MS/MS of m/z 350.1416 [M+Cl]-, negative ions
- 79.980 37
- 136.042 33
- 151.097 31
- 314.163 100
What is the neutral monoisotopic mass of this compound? 315.1729
Provide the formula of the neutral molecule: C13H25N5O2S
Structure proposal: N(CCNc1cc(NCC)nc(C)n1)S(=O)(=O)CCCC
MS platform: Orbitrap ID-X
Collision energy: stepped or merged NCE 15/20/60
